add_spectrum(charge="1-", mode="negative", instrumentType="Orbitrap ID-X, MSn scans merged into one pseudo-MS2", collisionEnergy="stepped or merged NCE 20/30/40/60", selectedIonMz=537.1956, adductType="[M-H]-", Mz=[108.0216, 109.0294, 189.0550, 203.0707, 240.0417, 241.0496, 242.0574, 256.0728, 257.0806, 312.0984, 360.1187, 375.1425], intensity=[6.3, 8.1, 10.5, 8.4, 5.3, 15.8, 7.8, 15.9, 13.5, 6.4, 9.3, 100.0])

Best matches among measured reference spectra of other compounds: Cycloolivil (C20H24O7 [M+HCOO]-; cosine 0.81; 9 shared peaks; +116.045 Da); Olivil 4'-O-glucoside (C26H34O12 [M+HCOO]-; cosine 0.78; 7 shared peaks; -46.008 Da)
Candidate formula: C26H34O12
To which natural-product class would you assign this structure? Shikimates and Phenylpropanoids; Lignans
Putative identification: (+)-Cycloolivil glucoside
Which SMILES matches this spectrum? COc1cc2c(cc1O)C(c1ccc(OC3OC(CO)C(O)C(O)C3O)c(OC)c1)C(CO)C(O)(CO)C2
Name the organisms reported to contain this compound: Stereospermum cylindricum
